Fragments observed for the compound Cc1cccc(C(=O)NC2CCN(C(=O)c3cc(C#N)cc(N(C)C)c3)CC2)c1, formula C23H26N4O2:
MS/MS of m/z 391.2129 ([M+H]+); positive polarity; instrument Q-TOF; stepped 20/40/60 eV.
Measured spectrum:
**major [>30%]** 91.0549 119.0501
**moderate [5-30%]** 145.0768 173.0718 391.2136
**minor [<5%]** 118.0657 130.0534 255.1611
CCS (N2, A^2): 203.9
